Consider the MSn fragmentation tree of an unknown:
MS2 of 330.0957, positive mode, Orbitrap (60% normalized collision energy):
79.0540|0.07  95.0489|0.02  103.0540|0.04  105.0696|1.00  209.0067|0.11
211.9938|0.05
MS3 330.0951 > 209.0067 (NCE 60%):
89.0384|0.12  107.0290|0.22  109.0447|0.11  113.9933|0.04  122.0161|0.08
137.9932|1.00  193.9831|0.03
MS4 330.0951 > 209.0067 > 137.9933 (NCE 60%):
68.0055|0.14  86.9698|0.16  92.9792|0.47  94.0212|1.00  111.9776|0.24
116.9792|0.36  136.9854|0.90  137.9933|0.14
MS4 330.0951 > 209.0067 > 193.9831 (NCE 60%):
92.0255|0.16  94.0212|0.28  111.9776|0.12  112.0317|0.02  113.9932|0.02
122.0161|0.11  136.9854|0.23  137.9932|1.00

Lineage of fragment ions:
C18H17FNO2S+ -(C8H11N)-> C10H6FO2S+ -(C3H3O2)-> C7H3FS+
C18H17FNO2S+ -(C8H11N)-> C10H6FO2S+ -(CH3)-> C9H3FO2S+
1. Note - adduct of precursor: [M+H]+
2. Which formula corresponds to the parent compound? C18H16FNO2S
3. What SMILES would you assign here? COc1c(C(=O)NCc2ccccc2C)sc2cccc(F)c12
